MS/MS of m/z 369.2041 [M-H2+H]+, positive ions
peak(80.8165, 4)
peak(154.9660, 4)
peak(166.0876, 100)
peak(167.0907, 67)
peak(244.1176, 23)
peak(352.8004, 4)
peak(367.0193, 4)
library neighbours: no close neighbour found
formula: C19H26N6O2
smiles: Cc1cc(C)nc(-n2nc(C)cc2NC(=O)CN2CCC3(CCOC3)C2)n1
instrument: Bruker timsTOF Pro 2
collision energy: 20 eV
ccs: 202.2
